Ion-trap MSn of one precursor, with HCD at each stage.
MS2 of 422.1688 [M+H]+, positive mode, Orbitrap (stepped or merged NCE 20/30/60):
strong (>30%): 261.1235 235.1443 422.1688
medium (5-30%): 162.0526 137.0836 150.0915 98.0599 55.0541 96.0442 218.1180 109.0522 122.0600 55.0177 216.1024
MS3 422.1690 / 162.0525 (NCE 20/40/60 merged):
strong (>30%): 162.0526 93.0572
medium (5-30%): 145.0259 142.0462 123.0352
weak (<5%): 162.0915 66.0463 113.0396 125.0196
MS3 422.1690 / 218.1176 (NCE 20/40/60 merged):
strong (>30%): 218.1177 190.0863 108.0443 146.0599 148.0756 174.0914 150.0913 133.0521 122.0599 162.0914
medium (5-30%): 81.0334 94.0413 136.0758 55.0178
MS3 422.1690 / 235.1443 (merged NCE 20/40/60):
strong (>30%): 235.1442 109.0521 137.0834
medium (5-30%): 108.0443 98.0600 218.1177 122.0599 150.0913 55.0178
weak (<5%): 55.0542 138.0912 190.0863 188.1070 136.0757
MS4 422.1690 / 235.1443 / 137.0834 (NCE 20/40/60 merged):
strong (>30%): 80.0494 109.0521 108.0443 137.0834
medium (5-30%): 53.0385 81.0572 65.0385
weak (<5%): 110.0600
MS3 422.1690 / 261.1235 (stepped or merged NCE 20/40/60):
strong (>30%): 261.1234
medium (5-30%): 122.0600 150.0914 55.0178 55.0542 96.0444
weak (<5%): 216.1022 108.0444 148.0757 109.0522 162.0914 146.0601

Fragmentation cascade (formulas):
C21H23F3N3O3+, minus C14H16N2O3 gives C7H7F3N+
C21H23F3N3O3+, minus C8H7F3N2O gives C13H16NO2+
C21H23F3N3O3+, minus C8H4F3NO gives C13H19N2O2+, minus C5H8NO gives C8H11NO+
C21H23F3N3O3+, minus C7H6F3N gives C14H17N2O3+
Formula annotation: C21H22F3N3O3. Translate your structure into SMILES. CCOc1ccc(N2CC(CNC(=O)Nc3ccc(C(F)(F)F)cc3)CC2=O)cc1.
